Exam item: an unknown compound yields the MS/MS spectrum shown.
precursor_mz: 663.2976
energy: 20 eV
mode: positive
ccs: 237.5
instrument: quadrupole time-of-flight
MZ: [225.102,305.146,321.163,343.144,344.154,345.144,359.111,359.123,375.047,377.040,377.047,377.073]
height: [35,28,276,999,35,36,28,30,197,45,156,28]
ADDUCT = [2M+Na]+
FORMULA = C17H21FN2O3
SMILES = O=C(NC1C=CC(CO)C1)NC1CCCOc2c(F)cccc21
